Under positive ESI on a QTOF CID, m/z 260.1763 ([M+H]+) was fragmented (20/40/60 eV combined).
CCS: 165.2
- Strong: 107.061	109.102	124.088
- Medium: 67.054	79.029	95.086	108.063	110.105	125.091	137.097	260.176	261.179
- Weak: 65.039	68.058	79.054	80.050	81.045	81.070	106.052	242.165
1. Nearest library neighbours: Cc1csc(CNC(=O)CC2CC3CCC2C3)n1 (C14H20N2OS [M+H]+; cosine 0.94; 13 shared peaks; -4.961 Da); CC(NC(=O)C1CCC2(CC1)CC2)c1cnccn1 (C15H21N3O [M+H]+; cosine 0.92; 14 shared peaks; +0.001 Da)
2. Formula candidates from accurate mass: C15H21N3O (+2.2 ppm), C13H26NO2P (-4.2 ppm), C14H26ClNO (-4.9 ppm), C10H21F4N3 (+7.2 ppm), C8H18FN9 (+8.1 ppm); 6 CHNOPSFCl formulas within 10 ppm
3. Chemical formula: C15H21N3O
4. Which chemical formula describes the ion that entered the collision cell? C15H22N3O+
5. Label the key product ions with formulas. 137.097 C9H13O+; 124.088 C6H10N3+; 109.102 C8H13+; 107.061 C6H7N2+; 95.086 C7H11+; 81.070 C6H9+; 79.029 C4H3N2+; 67.054 C5H7+
6. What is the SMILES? CC(NC(=O)CC1CC2CCC1C2)c1cnccn1
